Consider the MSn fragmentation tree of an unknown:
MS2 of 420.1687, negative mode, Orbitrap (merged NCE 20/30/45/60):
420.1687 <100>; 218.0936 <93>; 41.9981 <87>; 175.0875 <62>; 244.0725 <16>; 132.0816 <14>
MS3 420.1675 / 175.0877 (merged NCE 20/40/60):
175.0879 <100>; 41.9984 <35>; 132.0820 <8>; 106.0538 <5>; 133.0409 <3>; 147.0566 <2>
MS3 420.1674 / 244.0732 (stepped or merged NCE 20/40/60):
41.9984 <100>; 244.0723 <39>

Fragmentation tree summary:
C22H22N5O4-, minus C12H11N3O3 gives C10H11N2O-
C22H22N5O4-, minus C10H12N2O gives C12H10N3O3-
{"adduct": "[M-H]-", "formula": "C22H23N5O4", "smiles": "CC1(c2ccc(CNC(=O)Nc3ccc(N4CCCC4=O)cc3)cc2)NC(=O)NC1=O"}
